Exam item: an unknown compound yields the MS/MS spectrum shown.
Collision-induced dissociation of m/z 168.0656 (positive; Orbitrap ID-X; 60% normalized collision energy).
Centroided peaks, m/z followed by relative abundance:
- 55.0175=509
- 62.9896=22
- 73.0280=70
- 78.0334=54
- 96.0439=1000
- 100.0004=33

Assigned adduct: [M+H]+. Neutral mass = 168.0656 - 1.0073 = 167.0583 Da.
Formula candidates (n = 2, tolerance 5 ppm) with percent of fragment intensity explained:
C8H9NO3 +0.5 ppm, 97%
C6H11F2NS +1.8 ppm, 0%
Note: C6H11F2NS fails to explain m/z 96.0439, but C8H9NO3 accounts for it as C5H6NO+.
Chosen: C8H9NO3. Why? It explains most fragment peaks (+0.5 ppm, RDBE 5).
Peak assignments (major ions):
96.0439 C5H6NO+, loss of C3H4O2
78.0334 C5H4N+, loss of C3H6O3
73.0280 C3H5O2+, loss of C5H5NO
55.0175 C3H3O+, loss of C5H7NO2
Match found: C8H9NO3 / O=C(O)CCn1ccccc1=O
